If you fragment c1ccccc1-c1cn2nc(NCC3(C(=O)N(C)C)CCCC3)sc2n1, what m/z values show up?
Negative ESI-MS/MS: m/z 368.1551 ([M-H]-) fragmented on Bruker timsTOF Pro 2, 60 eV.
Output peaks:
[174.0259, 100%];[140.1070, 43%];[173.0188, 19%];[122.0970, 14%];[147.0153, 10%];[141.0460, 9%];[98.0702, 8%];[143.0596, 7%];[148.0228, 5%];[97.0656, 3%];
[71.9908, 2%]
CCS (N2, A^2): 196.8
